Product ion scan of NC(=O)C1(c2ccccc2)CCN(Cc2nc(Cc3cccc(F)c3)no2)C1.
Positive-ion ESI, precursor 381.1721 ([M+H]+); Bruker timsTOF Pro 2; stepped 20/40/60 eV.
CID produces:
# | m/z (Th) | I
1 | 203.119 | 100
2 | 146.097 | 53
3 | 158.097 | 9
4 | 381.173 | 9
5 | 129.070 | 6
6 | 117.070 | 6
7 | 174.092 | 4
8 | 91.055 | 4
9 | 105.071 | 2
CCS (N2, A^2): 186.7
